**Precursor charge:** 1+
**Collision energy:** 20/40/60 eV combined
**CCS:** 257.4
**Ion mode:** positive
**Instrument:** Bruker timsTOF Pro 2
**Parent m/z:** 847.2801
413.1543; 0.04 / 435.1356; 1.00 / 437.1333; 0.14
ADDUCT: [2M+Na]+
FORMULA: C14H28N4O6S2
